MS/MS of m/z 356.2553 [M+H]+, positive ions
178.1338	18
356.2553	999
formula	C19H29N7
rdbe	9
smiles	CCNc1cc(C)nc(N2CCN(c3ccc(C(C)(C)C)nn3)CC2)n1
name	2-[4-(6-tert-butylpyridazin-3-yl)piperazin-1-yl]-N-ethyl-6-methylpyrimidin-4-amine
instrument	Orbitrap ID-X
collision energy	NCE 15
